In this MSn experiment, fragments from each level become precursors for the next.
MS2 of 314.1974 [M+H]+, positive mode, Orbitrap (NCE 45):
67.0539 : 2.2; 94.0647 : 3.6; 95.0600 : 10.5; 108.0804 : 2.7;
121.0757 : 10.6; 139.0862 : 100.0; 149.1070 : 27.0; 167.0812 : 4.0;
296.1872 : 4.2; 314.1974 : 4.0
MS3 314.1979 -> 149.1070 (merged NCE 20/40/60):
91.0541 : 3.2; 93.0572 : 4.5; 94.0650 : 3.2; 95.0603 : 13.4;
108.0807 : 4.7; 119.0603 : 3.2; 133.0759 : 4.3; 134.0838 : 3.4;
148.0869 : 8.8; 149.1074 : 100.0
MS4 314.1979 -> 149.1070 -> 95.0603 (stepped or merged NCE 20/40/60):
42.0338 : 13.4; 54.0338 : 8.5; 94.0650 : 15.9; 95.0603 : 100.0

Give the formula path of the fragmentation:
C17H24N5O+ -(C8H11N3O)-> C9H13N2+ -(C4H6)-> C5H7N2+
Formula: C17H23N5O. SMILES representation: CN(C)c1ccnc(C(=O)N2CCCCC2c2ccnn2C)c1.
